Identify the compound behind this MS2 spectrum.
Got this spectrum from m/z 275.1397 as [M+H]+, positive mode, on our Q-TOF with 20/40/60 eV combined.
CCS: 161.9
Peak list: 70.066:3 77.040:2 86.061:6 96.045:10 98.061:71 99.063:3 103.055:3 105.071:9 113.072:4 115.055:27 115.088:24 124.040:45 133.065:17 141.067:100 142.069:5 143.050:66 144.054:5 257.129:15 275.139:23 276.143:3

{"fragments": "257.129 C15H17N2O2+, 143.050 C10H7O+, 141.067 C6H9N2O2+, 133.065 C9H9O+, 124.040 C6H6NO2+, 115.088 C5H11N2O+, 115.055 C9H7+, 98.061 C5H8NO+", "neutral_losses": "H2O (water) to 257.129", "formula": "C15H18N2O3", "smiles": "NC(=O)C1CCN(C(=O)C2(O)Cc3ccccc3C2)C1"}
